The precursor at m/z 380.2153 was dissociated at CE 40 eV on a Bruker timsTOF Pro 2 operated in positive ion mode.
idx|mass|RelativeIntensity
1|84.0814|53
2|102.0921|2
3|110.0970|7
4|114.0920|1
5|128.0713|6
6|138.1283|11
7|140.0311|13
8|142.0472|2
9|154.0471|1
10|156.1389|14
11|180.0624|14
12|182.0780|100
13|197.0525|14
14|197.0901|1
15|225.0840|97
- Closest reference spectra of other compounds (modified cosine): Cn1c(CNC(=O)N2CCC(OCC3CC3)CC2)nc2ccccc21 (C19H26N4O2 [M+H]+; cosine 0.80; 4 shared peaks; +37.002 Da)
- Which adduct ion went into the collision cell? [M+H]+
- What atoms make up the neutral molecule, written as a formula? C20H27F2N3O2
- Fragment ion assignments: 225.0840 C11H11F2N2O+; 182.0780 C10H10F2N+; 180.0624 C10H8F2N+; 156.1389 C9H18NO+; 84.0814 C5H10N+
- Structure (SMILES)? O=C(NC1CCN(c2c(F)cccc2F)C1)N1CCCC(OC2CCC2)C1
